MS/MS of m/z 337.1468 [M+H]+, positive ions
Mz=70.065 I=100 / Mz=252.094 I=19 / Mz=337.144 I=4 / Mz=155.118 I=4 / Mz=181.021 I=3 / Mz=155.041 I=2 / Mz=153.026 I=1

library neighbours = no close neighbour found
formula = C16H18F2N4O2
precursor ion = C16H19F2N4O2+
fragments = 252.094 C12H12F2N3O+; 155.118 C8H15N2O+; 70.065 C4H8N+
diagnostic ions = 70.065 = pyrrolinium (proline/pyrrolidine immonium)
smiles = c1c(F)ccc(-c2noc(C3CCCN3C(=O)NC(C)C)n2)c1F
name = 2-[3-(2,4-DIFLUOROPHENYL)-1,2,4-OXADIAZOL-5-YL]-N-(PROPAN-2-YL)PYRROLIDINE-1-CARBOXAMIDE
instrument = Orbitrap ID-X, MSn scans merged into one pseudo-MS2
collision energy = stepped or merged NCE 15/20/40/60
